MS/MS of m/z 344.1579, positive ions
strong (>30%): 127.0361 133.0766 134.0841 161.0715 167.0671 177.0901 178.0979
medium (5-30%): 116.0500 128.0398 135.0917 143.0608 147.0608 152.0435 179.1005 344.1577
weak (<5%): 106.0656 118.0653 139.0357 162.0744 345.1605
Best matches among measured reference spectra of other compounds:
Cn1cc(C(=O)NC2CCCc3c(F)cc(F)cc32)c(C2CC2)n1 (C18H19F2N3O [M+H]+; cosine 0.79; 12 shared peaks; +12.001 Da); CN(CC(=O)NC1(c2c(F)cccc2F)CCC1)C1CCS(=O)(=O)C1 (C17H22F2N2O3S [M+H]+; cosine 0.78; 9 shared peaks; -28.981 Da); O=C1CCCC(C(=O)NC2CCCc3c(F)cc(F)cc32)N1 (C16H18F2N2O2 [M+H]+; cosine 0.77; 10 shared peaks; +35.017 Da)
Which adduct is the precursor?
[M+H]+
State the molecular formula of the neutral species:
C19H19F2N3O
Annotated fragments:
178.0979 C9H12N3O+, 177.0901 C9H11N3O+, 167.0671 C10H9F2+, 161.0715 C9H9N2O+, 127.0361 C7H5F2+
Index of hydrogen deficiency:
11
What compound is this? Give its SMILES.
NC(=O)N1CCc2ccc(NC3CC(c4cc(F)cc(F)c4)C3)cc21
MS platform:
Bruker timsTOF Pro 2
Collision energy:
stepped 20/40/60 eV
CCS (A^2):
187.8
